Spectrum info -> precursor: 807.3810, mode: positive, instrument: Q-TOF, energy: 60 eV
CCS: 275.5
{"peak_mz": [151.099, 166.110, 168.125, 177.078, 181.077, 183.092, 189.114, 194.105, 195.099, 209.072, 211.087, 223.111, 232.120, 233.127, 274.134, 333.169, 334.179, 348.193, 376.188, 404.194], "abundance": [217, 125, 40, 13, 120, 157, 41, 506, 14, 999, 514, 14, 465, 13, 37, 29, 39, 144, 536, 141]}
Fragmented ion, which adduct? [2M+H]+. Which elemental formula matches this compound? C20H21N9O. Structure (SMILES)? Cc1c(C(=O)N2CCC(c3nnc(N)[nH]3)CC2)nnn1-c1cccc2cccnc12.
